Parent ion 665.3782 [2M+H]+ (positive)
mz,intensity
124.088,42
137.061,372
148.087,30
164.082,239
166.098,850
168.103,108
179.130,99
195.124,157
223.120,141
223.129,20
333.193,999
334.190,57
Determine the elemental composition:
C17H24N4O3
Can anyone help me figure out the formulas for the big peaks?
333.193 C17H25N4O3+; 195.124 C9H15N4O+; 166.098 C8H12N3O+; 164.082 C8H10N3O+; 137.061 C8H9O2+
What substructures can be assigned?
amide; furan
Propose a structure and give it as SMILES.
CCc1oc(C(=O)N(C)CC2OCCC2c2nc(C)n[nH]2)cc1C
Instrument:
Bruker timsTOF Pro 2
Energy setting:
60 eV
Collision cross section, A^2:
270.1
